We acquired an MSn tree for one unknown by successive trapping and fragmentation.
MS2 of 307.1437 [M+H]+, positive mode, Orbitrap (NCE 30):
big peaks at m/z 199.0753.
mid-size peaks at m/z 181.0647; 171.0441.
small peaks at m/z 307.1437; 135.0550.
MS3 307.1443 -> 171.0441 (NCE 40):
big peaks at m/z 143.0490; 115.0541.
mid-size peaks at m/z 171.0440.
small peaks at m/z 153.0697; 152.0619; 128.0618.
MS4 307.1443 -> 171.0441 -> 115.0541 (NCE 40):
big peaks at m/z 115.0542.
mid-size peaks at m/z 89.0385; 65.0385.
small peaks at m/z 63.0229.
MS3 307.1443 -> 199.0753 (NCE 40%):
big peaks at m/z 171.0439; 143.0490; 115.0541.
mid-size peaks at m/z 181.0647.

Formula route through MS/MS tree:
C19H19N2O2+ -(C8H12N2)-> C11H7O2+ -(C2O2)-> C9H7+
C19H19N2O2+ -(C6H8N2)-> C13H11O2+
State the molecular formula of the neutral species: C19H18N2O2. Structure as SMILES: CCOc1ccc2ccccc2c1C(=O)Nc1cc(C)ccn1.
